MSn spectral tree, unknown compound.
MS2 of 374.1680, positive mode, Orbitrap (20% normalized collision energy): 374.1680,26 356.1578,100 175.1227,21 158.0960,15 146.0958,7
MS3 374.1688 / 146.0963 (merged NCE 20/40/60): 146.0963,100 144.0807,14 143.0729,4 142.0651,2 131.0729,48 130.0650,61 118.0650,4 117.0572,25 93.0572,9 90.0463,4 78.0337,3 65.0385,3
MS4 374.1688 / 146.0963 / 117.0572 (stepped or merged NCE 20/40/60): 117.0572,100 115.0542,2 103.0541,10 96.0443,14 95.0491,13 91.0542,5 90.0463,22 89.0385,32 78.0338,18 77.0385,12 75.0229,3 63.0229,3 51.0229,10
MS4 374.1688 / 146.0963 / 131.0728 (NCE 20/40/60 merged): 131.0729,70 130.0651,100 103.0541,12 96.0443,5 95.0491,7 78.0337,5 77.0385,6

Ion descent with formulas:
C17H23F3N3O3+, minus C7H11F3N2O3 gives C10H12N+, minus C2H5 gives C8H7N+
C17H23F3N3O3+, minus C7H11F3N2O3 gives C10H12N+, minus CH3 gives C9H9N+
- Adduct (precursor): [M+H]+
- Give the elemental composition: C17H22F3N3O3
- Give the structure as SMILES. c1cccnc1CC1(O)CCN(C(=O)C(C)(C)NC(=O)C(F)(F)F)CC1
